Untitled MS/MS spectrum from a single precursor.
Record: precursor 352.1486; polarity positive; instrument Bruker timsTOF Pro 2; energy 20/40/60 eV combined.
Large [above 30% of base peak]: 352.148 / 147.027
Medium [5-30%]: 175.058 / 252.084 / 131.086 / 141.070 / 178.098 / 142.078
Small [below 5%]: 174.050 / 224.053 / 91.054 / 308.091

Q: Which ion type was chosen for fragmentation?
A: [M+H]+
Q: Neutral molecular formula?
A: C20H21N3OS
Q: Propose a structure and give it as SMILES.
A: CCc1n[nH]c(=O)c(-c2nc(-c3ccc4c(c3)CCC4)cs2)c1CC
